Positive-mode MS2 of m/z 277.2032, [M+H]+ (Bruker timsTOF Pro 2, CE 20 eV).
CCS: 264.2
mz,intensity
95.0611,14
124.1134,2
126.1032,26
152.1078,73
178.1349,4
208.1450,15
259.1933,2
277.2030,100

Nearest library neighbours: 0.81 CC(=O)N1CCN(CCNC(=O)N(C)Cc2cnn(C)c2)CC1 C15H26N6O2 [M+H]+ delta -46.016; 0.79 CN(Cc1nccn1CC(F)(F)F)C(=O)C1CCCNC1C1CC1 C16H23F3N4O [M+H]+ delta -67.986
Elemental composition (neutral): C15H24N4O
Tentative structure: CN(Cc1nccn1C)C(=O)C1CCCNC1C1CC1
